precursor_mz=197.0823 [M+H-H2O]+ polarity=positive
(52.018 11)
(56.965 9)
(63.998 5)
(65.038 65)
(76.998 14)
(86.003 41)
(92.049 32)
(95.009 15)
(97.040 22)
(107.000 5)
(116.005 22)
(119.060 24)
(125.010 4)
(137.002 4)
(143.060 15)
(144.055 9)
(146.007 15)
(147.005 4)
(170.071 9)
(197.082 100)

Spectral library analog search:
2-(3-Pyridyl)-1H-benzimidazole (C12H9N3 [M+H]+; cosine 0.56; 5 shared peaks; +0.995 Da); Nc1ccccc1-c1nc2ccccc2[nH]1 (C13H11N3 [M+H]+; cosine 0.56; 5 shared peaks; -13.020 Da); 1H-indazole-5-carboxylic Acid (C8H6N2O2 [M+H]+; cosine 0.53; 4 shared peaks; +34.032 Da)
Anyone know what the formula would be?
C11H10N4O
What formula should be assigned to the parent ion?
C11H9N4+
Any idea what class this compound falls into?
Anilides
Molecular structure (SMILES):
N(C(=O)c1cnccn1)c1ccccc1N
Proper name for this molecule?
BG45
MS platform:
Orbitrap ID-X, MSn scans merged into one pseudo-MS2
CE:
NCE 20/40/60/75 merged
